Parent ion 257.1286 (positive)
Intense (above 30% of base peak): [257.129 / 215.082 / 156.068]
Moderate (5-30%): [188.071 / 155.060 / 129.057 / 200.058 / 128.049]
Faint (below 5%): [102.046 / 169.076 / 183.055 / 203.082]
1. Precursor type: [M+H]+
2. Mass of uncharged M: 256.1212
3. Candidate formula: C15H16N2O2
4. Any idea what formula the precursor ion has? C15H17N2O2+
5. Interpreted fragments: 215.082 C12H11N2O2+; 188.071 C11H10NO2+; 156.068 C10H8N2+
6. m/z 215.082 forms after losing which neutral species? C3H6
7. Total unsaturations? 9
8. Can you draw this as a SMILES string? C1CCCN1c1ccnc2ccc(C(=O)OC)cc12
9. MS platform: Orbitrap ID-X, MSn scans merged into one pseudo-MS2
10. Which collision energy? merged NCE 20/40/60
